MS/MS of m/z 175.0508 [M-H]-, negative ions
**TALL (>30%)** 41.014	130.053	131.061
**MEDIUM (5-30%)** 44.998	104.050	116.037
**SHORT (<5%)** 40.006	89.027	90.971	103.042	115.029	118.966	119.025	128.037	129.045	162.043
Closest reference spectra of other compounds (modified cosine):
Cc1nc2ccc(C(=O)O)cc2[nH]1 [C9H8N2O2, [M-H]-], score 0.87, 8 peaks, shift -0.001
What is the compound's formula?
C9H8N2O2
Proposed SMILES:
c1c(C)cc(C(=O)O)c2[nH]ncc12
What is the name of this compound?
5-methyl-1H-indazole-7-carboxylic acid
Which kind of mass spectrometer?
Orbitrap ID-X
Which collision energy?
NCE 60
